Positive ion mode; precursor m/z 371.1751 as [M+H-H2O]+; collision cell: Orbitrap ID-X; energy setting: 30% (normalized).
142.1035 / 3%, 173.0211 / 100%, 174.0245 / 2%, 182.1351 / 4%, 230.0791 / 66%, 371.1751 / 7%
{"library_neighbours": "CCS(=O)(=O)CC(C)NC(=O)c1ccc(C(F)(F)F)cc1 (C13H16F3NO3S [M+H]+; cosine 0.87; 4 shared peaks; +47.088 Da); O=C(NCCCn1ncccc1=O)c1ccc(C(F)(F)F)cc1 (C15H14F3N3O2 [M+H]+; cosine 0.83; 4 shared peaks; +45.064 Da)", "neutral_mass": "388.1781", "formula": "C17H24BF3N2O4", "precursor_ion": "C17H23BF3N2O3+", "smiles": "C(C)(C)CC(NC(=O)C(C)(C)NC(=O)c1ccccc1C(F)(F)F)B(O)O"}
